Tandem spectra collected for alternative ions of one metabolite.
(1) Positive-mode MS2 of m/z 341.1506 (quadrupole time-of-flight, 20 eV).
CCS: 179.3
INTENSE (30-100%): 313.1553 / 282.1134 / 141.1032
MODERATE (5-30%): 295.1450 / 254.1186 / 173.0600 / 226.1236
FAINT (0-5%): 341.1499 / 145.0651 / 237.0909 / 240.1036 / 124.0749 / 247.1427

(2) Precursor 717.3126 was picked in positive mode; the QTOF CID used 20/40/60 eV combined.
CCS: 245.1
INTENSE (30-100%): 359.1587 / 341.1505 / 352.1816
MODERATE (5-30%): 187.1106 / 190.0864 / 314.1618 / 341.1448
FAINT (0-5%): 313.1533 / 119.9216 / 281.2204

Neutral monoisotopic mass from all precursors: 358.1539 from 341.1506 as [M+H-H2O]+, 358.1527 from 717.3126 as [2M+H]+.
{"formula": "C19H22N2O5", "fragments": "from the [M+H-H2O]+ precursor, 313.1553 C18H21N2O3+; 295.1450 C18H19N2O2+; 282.1134 C17H16NO3+; 254.1186 C16H16NO2+; 141.1032 C7H13N2O+", "smiles": "CNC(=O)C1CCC(C(=O)O)N(C(=O)Cc2coc3cc(C)ccc23)C1"}
